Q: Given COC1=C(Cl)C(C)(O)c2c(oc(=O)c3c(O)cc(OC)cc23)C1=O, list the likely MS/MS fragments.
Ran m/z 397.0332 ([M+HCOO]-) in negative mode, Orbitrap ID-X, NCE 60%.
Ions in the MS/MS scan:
+++, > 30 %: 44.9980, 185.0242 [C11H5O3-], 189.0191 [C10H5O4-], 213.0189 [C12H5O4-], 292.9846 [C13H6ClO6-], 320.9790 [C14H6ClO7-] | ++, 5–30 %: 171.0452 [C11H7O2-], 172.0531 [C11H8O2-], 200.0475 [C12H8O3-], 228.0426 [C13H8O4-], 229.0136 [C12H5O5-], 243.0294 [C13H7O5-], 257.0081 [C13H5O6-], 271.0248 [C14H7O6-], 272.0316 [C14H8O6-], 276.9903 [C13H6ClO5-], 277.9608, 285.0031 [C14H5O7-]
